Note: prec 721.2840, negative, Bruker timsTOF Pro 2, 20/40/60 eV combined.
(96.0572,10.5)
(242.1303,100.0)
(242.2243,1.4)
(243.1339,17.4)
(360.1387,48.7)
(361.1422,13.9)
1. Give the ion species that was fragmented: [2M-H]-
2. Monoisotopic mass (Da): 361.1460
3. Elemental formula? C18H23N3O3S
4. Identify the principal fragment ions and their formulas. 360.1387 C18H22N3O3S-; 242.1303 C14H16N3O-; 96.0572 C4H6N3-
5. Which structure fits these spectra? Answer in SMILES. Cc1cccc(CCC(=O)Nc2cc(C)nn2C2CCS(=O)(=O)C2)c1
